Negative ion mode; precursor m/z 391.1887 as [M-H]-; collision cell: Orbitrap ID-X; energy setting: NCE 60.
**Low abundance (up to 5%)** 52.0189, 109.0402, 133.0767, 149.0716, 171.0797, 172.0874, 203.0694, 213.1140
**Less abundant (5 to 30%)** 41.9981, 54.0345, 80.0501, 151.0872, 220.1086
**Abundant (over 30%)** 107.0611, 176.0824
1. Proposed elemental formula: C21H24N6O2
2. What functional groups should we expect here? amide, benzene ring, pyrazole
3. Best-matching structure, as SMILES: CC1Cc2c(C(=O)N3CCn4c(Cc5ccccc5)nnc4C3)n[nH]c2C(C)O1
